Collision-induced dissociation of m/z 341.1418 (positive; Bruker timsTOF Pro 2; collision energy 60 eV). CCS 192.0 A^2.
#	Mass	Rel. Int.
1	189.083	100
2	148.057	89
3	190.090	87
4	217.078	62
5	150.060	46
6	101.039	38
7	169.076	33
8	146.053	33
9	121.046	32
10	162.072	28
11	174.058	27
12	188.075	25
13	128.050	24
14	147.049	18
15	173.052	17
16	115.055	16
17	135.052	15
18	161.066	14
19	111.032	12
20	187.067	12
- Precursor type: [M+H]+
- Proposed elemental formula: C18H17FN4O2
- Which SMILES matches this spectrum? COc1ccncc1NC(=O)c1ccc(-n2nc(C)cc2C)c(F)c1
